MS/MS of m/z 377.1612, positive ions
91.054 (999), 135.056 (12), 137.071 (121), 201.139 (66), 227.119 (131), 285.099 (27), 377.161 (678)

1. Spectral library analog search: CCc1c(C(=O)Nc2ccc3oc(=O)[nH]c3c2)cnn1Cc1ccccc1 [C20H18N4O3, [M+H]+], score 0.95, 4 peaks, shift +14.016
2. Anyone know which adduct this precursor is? [M+H]+
3. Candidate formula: C21H20N4O3
4. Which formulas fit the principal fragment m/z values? 227.119 C14H15N2O+; 201.139 C13H17N2+; 137.071 C7H9N2O+; 91.054 C7H7+
5. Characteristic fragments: 91.054 = benzyl/tropylium
6. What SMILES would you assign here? CC(C)c1c(C(=O)Nc2ccc3oc(=O)[nH]c3c2)cnn1Cc1ccccc1
7. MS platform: Bruker timsTOF Pro 2
8. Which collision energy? 20 eV
9. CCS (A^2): 199.5
